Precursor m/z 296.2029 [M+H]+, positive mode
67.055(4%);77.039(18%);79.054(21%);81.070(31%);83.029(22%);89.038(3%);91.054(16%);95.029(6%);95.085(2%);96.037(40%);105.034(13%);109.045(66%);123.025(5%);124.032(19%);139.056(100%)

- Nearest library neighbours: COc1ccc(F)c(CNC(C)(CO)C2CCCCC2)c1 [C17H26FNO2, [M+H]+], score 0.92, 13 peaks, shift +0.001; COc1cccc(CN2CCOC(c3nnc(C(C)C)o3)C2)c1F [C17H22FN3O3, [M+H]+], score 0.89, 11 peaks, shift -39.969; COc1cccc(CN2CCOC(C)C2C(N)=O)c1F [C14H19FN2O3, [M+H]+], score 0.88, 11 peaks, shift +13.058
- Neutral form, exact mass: 295.1948
- Give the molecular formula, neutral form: C17H26FNO2
- Give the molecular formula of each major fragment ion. 139.056 C8H8FO+; 124.032 C7H5FO+; 109.045 C7H6F+; 96.037 C6H5F+; 83.029 C5H4F+; 81.070 C6H9+; 79.054 C6H7+; 77.039 C6H5+
- Structural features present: alcohol; methoxy; secondary amine; benzene ring; aryl fluoride
- What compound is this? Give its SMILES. COc1cccc(CNC(C)(CO)C2CCCCC2)c1F
- Instrument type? Bruker timsTOF Pro 2
- Collision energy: 60 eV
- Collision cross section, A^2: 171.8
